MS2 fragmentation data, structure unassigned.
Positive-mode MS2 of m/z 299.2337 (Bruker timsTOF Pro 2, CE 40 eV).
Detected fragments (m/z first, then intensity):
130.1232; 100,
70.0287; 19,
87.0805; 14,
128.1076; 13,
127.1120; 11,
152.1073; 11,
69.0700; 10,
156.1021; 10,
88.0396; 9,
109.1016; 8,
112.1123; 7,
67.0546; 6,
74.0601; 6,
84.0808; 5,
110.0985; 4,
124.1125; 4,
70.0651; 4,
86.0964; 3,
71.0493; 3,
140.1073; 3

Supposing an [M+H]+ ion, M works out to 299.2337 - 1.0073 = 298.2264 Da.
A 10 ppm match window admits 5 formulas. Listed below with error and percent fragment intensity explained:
C16H30N2O3 +2.6 ppm, 98%
C14H27FN6 -5.7 ppm, 19%
C16H30F4 -6.5 ppm, 0%
C9H27FN8O2 +7.8 ppm, 49%
C11H28F2N6O -9.5 ppm, 49%
Final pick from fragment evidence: C16H30N2O3, at +2.6 ppm, RDBE 3.
Explaining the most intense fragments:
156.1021 C8H14NO2+, loss of C8H17NO
152.1073 C9H14NO+, loss of C7H17NO2
130.1232 C7H16NO+, loss of C9H15NO2
128.1076 C7H14NO+, loss of C9H17NO2
127.1120 C8H15O+, loss of C8H16N2O2
88.0396 C3H6NO2+, loss of C13H25NO
87.0805 C5H11O+, loss of C11H20N2O2
70.0287 C3H4NO+, loss of C13H27NO2
69.0700 C5H9+, loss of C11H22N2O3
Q: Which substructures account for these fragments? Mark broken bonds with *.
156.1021 *C(=O)N1CCOC(C)(CC)C1
130.1232 *N1CCOC(C)(CC)C1
128.1076 *N1CCOC(C)(CC)C1
127.1120 *CCCC1CCCCO1
Record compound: 2-ethyl-2-methyl-N-[3-(oxan-2-yl)propyl]morpholine-4-carboxamide [C16H30N2O3] CCC1(C)CN(C(=O)NCCCC2CCCCO2)CCO1
